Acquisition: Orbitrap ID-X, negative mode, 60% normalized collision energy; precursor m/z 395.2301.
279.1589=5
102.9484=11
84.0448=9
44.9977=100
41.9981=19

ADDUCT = [M+HCOO]-
FORMULA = C18H30N4O3
DIAGNOSTIC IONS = 41.9981 = cyanate
GROUPS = tertiary amine; urea; morpholine
SMILES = CCc1onc(C)c1NC(=O)NCC1(N2CCOCC2)CCCCC1
